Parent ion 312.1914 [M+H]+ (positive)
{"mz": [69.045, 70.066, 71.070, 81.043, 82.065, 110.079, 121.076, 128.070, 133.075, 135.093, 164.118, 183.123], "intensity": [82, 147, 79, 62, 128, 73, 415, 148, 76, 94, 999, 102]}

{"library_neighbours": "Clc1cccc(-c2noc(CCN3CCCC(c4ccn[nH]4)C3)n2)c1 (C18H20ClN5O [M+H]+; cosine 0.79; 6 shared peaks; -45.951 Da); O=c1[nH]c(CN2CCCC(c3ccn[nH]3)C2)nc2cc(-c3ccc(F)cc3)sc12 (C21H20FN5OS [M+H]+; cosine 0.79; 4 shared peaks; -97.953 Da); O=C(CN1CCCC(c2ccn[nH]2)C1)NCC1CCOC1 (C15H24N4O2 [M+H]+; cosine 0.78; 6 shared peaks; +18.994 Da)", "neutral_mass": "311.1845", "formula": "C15H25N3O4", "precursor_ion": "C15H26N3O4+", "smiles": "CC(=O)NC(C)C(=O)NC1CC(N(CC(=O)O)CC2CC2)C1", "name": "2-[(cyclopropylmethyl)[3-(2-acetamidopropanamido)cyclobutyl]amino]acetic acid", "instrument": "Bruker timsTOF Pro 2", "collision_energy": "stepped 20/40/60 eV", "ccs": "188.2"}
